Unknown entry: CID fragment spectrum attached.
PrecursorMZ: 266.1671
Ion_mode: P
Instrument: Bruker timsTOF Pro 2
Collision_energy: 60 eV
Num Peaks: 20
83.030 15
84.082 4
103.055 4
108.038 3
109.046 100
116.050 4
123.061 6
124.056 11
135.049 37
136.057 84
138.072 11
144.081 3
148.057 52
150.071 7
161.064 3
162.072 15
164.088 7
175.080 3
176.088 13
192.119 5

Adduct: [M+H]+
Fragments: 162.072 C10H9FN+, 148.057 C9H7FN+, 136.057 C8H7FN+, 135.049 C8H6FN+, 109.046 C7H6F+
Diagnostic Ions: 109.046 = fluorobenzyl
Formula: C14H20FN3O
Groups: aniline nitrogen, urea, benzene ring, piperidine, aryl fluoride
Smiles: CNC(=O)NC1CCCN(c2ccc(F)cc2C)C1
